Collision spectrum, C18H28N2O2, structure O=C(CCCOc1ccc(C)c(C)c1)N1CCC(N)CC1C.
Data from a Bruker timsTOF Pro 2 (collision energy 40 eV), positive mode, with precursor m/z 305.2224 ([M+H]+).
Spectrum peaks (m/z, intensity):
mz	norm. int.
86.0602	0.11
98.0602	1.00
98.0969	0.48
128.1070	0.12
135.0803	0.33
141.1026	0.22
145.1016	0.11
183.1496	0.51
CCS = 182.1
